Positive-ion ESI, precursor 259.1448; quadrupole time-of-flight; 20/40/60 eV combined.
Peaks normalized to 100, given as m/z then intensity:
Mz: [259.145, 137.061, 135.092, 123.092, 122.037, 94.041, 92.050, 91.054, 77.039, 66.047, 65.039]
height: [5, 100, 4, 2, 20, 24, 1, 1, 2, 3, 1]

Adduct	[M+H]+
Formula	C15H18N2O2
Smiles	COc1ccc(CN(C)c2cccc(C)n2)cc1O
